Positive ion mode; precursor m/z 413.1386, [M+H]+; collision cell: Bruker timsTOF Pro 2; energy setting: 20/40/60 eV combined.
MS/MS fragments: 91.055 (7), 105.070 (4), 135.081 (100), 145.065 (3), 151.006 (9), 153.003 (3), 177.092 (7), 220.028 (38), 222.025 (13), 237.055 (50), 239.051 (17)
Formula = C21H21ClN4O3
Smiles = COC(=O)CC(NC(=O)c1nc(C)n(-c2ccc(Cl)cc2)n1)c1ccc(C)cc1
Name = methyl 3-{[1-(4-chlorophenyl)-5-methyl-1H-1,2,4-triazol-3-yl]formamido}-3-(4-methylphenyl)propanoate
